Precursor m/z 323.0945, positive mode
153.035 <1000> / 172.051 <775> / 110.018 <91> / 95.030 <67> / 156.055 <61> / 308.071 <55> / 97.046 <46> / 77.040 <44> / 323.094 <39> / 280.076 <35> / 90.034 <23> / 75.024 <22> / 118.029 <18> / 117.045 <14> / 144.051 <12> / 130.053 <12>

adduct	[M+H]+
candidate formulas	C17H11FN4O2 (+1.9 ppm), C10H19N4O4PS (+2.4 ppm), C19H14O5 (+9.6 ppm); 73 CHNOPSFCl formulas within 10 ppm
formula	C17H11FN4O2
neutral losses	CH3 (a methyl radical) to 308.071
smiles	COc1ccc(-c2nc(-c3ccc4nccnc4c3)no2)c(F)c1
instrument	Bruker timsTOF Pro 2
collision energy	40 eV
ccs	172.4
